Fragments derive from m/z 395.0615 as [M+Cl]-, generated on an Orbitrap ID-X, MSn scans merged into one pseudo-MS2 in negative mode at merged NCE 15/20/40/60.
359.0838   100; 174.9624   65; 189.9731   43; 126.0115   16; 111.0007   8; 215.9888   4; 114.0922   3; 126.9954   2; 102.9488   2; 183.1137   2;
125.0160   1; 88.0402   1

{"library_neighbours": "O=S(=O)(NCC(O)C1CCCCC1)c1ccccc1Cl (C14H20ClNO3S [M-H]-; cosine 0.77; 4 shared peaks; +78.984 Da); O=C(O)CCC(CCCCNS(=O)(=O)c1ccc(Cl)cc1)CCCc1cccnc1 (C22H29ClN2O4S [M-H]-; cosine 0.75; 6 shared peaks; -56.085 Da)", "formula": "C15H21ClN2O4S", "fragments": "359.0838 C15H20ClN2O4S-; 215.9888 C8H7ClNO2S-; 189.9731 C6H5ClNO2S-; 174.9624 C6H4ClO2S-; 111.0007 C6H4Cl-", "smiles": "CC(NS(=O)(=O)c1ccc(Cl)cc1)C(=O)NCC1(O)CCCC1"}
